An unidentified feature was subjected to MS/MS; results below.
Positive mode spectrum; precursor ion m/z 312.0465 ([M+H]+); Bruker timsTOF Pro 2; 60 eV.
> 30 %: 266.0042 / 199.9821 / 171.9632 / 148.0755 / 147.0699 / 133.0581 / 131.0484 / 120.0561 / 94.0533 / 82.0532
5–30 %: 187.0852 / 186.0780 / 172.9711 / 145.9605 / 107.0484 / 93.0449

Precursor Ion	C11H15BrN5O+
Fragments	266.0042 C9H9BrN5+; 186.0780 C9H8N5+; 172.9711 C5H6BrN2+; 171.9632 C5H5BrN2+; 120.0561 C6H6N3+; 94.0533 C5H6N2+; 93.0449 C5H5N2+; 82.0532 C4H6N2+
Formula	C11H14BrN5O
Rdbe	7
Groups	methoxy, aniline nitrogen, pyrazole, pyrimidine, aryl bromide
Smiles	COCCn1cc(Nc2ncnc(C)c2Br)cn1
